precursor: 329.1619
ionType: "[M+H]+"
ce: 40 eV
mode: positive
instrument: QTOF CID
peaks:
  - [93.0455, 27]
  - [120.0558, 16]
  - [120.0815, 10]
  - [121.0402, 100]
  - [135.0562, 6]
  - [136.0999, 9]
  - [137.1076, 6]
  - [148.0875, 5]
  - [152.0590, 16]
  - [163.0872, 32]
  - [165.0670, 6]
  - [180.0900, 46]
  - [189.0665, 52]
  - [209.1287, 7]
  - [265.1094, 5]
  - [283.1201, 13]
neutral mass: 328.1535
formula: C17H20N4O3
smiles: c1ncc(CC(=O)Nc2cc(C(=O)OCC)ccc2NCC)cn1
